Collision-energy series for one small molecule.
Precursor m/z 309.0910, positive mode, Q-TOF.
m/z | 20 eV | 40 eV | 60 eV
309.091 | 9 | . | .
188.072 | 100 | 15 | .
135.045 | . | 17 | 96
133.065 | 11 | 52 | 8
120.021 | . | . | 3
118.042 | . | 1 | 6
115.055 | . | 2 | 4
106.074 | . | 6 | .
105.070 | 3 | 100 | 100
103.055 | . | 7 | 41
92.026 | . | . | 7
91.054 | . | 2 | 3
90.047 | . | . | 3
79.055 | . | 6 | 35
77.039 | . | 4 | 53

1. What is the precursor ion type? [M+H]+
2. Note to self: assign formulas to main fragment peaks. 188.072 C11H10NO2+; 79.055 C6H7+; 77.039 C6H5+
3. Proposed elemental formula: C14H16N2O4S
4. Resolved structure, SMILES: COc1ccccc1-c1cnc(CN2CCCS2(=O)=O)o1
5. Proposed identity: 2-{[5-(2-methoxyphenyl)-1,3-oxazol-2-yl]methyl}-1lambda6,2-thiazolidine-1,1-dione
